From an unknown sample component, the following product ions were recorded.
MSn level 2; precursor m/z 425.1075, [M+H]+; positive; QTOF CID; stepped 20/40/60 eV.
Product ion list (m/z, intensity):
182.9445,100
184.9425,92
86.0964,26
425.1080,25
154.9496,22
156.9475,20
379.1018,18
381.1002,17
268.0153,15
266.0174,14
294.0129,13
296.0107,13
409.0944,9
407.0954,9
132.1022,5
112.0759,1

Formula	C19H25BrN2O4
Name	2-{[1-(4-bromobenzoyl)piperidin-4-yl]formamido}-2-methylpentanoic acid
Smiles	CCCC(C)(NC(=O)C1CCN(C(=O)c2ccc(Br)cc2)CC1)C(=O)O
